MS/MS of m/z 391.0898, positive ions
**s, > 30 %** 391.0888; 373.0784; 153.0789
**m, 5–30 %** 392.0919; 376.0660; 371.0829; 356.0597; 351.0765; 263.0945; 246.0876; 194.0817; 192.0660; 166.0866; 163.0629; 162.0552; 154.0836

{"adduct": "[M+H]+", "formula": "C14H16F2N4O5S", "smiles": "COc1ccc(NC(=O)Cn2nc(C(F)F)c(S(C)(=O)=O)n2)cc1OC", "instrument": "Bruker timsTOF Pro 2", "collision_energy": "20 eV"}
